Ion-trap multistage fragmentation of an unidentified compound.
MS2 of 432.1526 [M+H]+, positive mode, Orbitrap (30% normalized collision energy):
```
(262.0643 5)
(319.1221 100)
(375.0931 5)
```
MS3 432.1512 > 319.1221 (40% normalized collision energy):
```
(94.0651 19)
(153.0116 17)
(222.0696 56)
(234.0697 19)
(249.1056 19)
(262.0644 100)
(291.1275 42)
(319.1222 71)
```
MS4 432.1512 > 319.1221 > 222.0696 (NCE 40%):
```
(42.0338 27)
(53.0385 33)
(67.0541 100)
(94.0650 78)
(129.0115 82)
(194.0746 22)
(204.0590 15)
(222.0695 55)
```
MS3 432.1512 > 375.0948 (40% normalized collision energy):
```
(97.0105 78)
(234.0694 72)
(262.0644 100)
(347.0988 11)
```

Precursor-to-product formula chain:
C20H26N5O2S2+ -(C5H7NS)-> C15H19N4O2S+ -(C5H7NO)-> C10H12N3OS+
C20H26N5O2S2+ -(C3H7N)-> C17H19N4O2S2+
FORMULA: C20H25N5O2S2
NAME: N-CYCLOPROPYL-1-{6-[({[(THIOPHEN-2-YL)METHYL]CARBAMOYL}METHYL)SULFANYL]PYRIDAZIN-3-YL}PIPERIDINE-3-CARBOXAMIDE
SMILES: O=C(CSc1ccc(N2CCCC(C(=O)NC3CC3)C2)nn1)NCc1cccs1
